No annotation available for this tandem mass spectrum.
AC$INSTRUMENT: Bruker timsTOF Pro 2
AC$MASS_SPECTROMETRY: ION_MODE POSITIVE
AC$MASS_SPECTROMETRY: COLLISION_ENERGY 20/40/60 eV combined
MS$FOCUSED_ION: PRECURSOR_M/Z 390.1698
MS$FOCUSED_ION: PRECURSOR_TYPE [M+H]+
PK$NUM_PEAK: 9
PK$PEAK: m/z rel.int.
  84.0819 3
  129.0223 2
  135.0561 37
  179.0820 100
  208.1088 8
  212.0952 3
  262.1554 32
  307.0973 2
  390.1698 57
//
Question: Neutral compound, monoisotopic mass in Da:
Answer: 389.1619
Question: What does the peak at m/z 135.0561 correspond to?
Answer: C7H7N2O+
Question: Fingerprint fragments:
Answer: 84.0819 = tetrahydropyridinium (piperidine type)
Question: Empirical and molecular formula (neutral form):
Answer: C19H24ClN5O2
Question: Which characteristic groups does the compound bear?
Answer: amide; aniline nitrogen; pyridine; piperidine; pyrazole; aryl chloride
Question: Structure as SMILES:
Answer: c1ccnc(NC2CCN(C(=O)c3n[nH]c4c3CC(C)OC4C)CC2)c1Cl
